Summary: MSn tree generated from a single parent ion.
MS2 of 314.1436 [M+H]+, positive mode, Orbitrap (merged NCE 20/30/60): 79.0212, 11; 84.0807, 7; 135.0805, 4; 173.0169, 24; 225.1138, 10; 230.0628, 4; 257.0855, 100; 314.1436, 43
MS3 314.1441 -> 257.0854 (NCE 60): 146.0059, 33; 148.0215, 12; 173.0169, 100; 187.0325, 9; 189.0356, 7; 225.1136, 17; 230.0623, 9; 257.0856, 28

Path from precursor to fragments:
C16H20N5S+ -(C3H7N)-> C13H13N4S+
Formula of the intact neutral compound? C16H19N5S
Into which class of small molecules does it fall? Diazinanes / Piperazines
Translate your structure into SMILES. CN1CCN(c2nc(C)c3c(n2)Sc2ccccc2N3)CC1
